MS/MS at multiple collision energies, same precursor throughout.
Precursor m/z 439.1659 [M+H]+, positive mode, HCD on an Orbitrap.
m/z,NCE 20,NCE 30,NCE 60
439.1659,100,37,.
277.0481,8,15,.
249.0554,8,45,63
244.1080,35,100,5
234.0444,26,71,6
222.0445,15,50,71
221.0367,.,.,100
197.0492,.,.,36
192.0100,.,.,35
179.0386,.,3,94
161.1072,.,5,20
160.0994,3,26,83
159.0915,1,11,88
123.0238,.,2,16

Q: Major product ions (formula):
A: 249.0554 C9H9N6OS+; 234.0444 C9H8N5OS+; 161.1072 C10H13N2+; 160.0994 C10H12N2+; 159.0915 C10H11N2+
Q: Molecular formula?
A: C20H22N8O2S
Q: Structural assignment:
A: CN(C)c1nc2ncn3c(=O)n(CC(=O)N4CCN(c5ccccc5)CC4)nc3c2s1
